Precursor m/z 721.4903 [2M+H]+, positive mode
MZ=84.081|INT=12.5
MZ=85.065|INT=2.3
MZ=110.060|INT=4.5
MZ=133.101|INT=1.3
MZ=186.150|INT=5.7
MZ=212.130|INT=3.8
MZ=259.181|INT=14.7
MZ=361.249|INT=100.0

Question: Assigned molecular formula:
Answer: C21H32N2O3
Question: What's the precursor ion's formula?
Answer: C42H65N4O6+
Question: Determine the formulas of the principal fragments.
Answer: 361.249 C21H33N2O3+; 259.181 C16H23N2O+; 84.081 C5H10N+
Question: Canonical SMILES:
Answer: Cc1cccc(C)c1CCNC(=O)N1CCC(OCC2CCCO2)CC1
Question: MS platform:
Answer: Bruker timsTOF Pro 2
Question: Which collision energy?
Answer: 20/40/60 eV combined
Question: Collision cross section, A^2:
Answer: 279.5
